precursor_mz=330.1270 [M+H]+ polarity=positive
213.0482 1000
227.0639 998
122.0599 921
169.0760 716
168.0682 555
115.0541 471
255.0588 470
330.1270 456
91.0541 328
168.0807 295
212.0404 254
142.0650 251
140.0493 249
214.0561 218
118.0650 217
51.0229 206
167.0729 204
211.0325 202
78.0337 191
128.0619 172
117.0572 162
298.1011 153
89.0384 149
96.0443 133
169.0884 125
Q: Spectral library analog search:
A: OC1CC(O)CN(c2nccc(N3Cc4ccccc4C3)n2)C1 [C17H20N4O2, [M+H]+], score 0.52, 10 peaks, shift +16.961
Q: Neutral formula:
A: C17H19N3O2S
Q: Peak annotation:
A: 255.0588 C14H11N2OS+; 227.0639 C13H11N2S+; 213.0482 C12H9N2S+
Q: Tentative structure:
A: COCCNC(=O)CCc1csc2nc(-c3ccccc3)cn12
Q: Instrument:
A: Orbitrap ID-X, MSn scans merged into one pseudo-MS2
Q: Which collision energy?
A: stepped or merged NCE 20/40/45/60
